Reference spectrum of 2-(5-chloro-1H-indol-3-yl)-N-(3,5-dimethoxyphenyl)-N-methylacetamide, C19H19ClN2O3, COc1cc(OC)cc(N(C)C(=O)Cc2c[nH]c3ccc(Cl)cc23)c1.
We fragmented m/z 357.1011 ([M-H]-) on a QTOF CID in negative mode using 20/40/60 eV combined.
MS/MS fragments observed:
135.033(8) 136.040(4) 150.056(38) 151.064(51) 166.087(41) 286.064(2) 357.101(100)
CCS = 177.3
